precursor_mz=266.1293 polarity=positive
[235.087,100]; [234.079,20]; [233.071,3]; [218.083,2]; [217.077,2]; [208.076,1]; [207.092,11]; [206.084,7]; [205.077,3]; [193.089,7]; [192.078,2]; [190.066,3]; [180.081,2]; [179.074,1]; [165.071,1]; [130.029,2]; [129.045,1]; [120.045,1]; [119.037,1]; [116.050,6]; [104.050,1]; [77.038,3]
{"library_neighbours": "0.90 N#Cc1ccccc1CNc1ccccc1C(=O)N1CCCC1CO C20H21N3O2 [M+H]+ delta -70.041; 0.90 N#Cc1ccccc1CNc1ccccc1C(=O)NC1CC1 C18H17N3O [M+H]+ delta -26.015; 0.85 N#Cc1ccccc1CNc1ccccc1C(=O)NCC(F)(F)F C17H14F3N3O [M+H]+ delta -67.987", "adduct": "[M+H]+", "candidate_formulas": "C16H15N3O (+1.9 ppm), C14H20NO2P (-4.3 ppm), C8H19N5O3S (+4.4 ppm), C15H20ClNO (-5.0 ppm); 12 CHNOPSFCl formulas within 10 ppm", "formula": "C16H15N3O", "neutral_losses": "CH5N (methylamine) to 235.087", "groups": "amide; aniline nitrogen; nitrile; benzene ring", "smiles": "CNC(=O)c1ccccc1NCc1ccccc1C#N", "instrument": "Bruker timsTOF Pro 2", "collision_energy": "40 eV", "ccs": "157.3"}
